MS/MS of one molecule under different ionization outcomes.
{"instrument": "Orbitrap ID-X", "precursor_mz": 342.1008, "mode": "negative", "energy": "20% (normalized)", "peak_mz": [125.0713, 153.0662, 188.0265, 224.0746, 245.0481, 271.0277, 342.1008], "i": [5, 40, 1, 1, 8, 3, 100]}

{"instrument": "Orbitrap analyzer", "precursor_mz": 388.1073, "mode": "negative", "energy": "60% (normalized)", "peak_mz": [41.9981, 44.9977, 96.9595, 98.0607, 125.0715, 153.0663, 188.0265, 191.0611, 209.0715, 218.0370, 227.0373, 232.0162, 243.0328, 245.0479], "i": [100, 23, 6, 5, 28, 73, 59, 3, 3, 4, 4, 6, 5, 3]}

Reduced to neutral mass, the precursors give 343.1081 from 342.1008 as [M-H]-, 343.1091 from 388.1073 as [M+HCOO]-.
1. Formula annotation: C18H18ClN3O2
2. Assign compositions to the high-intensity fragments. from the [M-H]- precursor, 271.0277 C14H8ClN2O2-; 245.0481 C13H10ClN2O-; 153.0662 C7H9N2O2-; 125.0713 C6H9N2O-
3. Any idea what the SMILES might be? O=C(CNC(=O)c1cncc(-c2ccc(Cl)cc2)c1)NCC1CC1
